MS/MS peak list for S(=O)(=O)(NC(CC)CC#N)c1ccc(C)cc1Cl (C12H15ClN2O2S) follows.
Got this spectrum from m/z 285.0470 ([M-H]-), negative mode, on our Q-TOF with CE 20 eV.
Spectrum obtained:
dominant: [244.0204 [C10H11ClNO2S-]]
intermediate: [285.0469 [C12H14ClN2O2S-], 208.0435 [C10H10NO2S-], 203.9893 [C7H7ClNO2S-]]
